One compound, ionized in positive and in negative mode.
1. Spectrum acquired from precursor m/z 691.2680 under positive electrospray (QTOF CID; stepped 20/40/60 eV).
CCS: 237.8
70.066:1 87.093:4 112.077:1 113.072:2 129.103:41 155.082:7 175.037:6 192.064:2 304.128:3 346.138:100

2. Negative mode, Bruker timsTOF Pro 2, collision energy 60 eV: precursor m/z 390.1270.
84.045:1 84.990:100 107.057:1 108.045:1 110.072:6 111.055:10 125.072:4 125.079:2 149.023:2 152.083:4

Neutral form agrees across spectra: 345.1304 from 691.2680 as [2M+H]+; 345.1288 from 390.1270 as [M+HCOO]-.
Neutral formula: C15H18F3N3O3. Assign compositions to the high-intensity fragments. from the [M+HCOO]- precursor, 152.083 C7H10N3O-; 125.072 C6H9N2O-; 111.055 C5H7N2O-; 110.072 C5H8N3-; 84.990 CF3O-. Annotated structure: N1(C(C)=O)CCC(NC(=O)NCc2cccc(OC(F)(F)F)c2)C1.
